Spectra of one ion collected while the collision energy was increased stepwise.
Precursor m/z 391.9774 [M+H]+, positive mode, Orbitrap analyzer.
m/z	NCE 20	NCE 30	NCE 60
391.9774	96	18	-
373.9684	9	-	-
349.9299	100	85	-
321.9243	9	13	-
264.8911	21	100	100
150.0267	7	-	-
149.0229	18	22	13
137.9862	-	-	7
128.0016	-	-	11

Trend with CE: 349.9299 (C8H6ClIN5O+) dominant early, 264.8911 (C7H3ClIO+) dominant late.
Question: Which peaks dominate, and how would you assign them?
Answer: 349.9299 C8H6ClIN5O+, 264.8911 C7H3ClIO+
Question: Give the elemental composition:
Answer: C11H11ClIN5O
Question: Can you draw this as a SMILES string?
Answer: CCCn1nnc(NC(=O)c2cc(I)ccc2Cl)n1
